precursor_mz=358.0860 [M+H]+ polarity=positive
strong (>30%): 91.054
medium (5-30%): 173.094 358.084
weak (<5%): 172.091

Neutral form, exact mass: 357.0783. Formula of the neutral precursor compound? C17H15N3O4S. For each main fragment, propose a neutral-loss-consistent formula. 91.054 C7H7+. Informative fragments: 91.054 = benzyl/tropylium. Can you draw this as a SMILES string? O=C(O)c1ccc(S(=O)(=O)Nc2cnn(Cc3ccccc3)c2)cc1. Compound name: 4-[(1-benzyl-1H-pyrazol-4-yl)sulfamoyl]benzoic acid. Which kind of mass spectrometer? Bruker timsTOF Pro 2. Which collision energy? 20 eV. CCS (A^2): 188.3.
